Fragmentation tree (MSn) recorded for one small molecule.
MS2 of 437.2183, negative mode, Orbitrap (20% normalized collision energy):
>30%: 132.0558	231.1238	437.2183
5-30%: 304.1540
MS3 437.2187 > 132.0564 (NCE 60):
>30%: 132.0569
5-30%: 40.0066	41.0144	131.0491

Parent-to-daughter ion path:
C24H29N4O4- -(C17H23NO4)-> C7H6N3-
Adduct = [M-H]-
Formula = C24H30N4O4
Smiles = CCCC(NC(=O)Cc1ccc(OCC)c(OCC)c1)C(=O)Nc1nc2ccccc2[nH]1
Name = N-(1H-1,3-BENZODIAZOL-2-YL)-2-[2-(3,4-DIETHOXYPHENYL)ACETAMIDO]PENTANAMIDE
